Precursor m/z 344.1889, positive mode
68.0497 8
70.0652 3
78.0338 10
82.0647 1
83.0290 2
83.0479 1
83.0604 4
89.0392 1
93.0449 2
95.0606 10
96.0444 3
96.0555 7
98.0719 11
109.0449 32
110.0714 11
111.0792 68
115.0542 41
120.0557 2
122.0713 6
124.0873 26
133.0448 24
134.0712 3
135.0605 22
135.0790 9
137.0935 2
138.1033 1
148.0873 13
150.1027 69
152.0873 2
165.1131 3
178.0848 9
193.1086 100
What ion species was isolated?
[M+H]+
neutral_monoisotopic_mass:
343.1808
Proposed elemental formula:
C18H22FN5O
Peak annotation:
193.1086 C9H13N4O+; 150.1027 C8H12N3+; 124.0873 C6H10N3+; 115.0542 C9H7+; 109.0449 C7H6F+
Anyone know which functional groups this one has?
urea, benzene ring, aryl fluoride
SMILES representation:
CCc1nc2n(n1)CC(NC(=O)NC1CC1c1cccc(F)c1)CC2
Instrument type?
Bruker timsTOF Pro 2
Which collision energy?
60 eV
CCS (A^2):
183.3
